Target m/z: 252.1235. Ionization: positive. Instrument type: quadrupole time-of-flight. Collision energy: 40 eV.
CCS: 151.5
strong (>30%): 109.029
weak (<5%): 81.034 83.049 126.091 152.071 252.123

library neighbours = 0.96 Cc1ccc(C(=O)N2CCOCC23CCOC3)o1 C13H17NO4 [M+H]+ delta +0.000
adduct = [M+H]+
candidate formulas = C13H17NO4 (+1.9 ppm), C10H18FNO5 (-2.7 ppm), C14H13N5 (-3.5 ppm); 9 CHNOPSFCl formulas within 10 ppm
formula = C13H17NO4
fragments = 109.029 C6H5O2+; 83.049 C5H7O+
smiles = Cc1ccoc1C(=O)N1CCOCC12CCOC2
name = 6-(3-methylfuran-2-carbonyl)-2,9-dioxa-6-azaspiro[4.5]decane
